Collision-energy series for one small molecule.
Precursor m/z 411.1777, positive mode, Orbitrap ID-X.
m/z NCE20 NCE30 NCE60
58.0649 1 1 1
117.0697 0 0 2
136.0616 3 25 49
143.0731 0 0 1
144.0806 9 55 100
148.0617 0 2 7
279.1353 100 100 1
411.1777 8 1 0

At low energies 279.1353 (C15H15N6+) dominates the spectrum; 144.0806 (C10H10N+) does so at high energies.
{"adduct": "[M+H]+", "formula": "C20H22N6O4", "smiles": "OCC1OC(n2cnc3c(NCCc4c[nH]c5ccccc45)ncnc32)C(O)C1O", "name": "A2AR-agonist-1"}
